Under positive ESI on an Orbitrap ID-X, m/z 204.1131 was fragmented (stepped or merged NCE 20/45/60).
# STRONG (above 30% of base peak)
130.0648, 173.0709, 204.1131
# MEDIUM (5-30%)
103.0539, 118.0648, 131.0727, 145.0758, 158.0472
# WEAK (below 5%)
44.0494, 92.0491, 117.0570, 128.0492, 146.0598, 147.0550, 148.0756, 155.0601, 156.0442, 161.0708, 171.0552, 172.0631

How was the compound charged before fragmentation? [M+H]+. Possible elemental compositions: C11H13N3O (-0.2 ppm). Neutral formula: C11H13N3O. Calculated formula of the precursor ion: C11H14N3O+. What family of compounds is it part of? Benzimidazoles. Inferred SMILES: CNC1Cc2cccc3[nH]c(=O)n(c23)C1. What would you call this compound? Sumanirole.
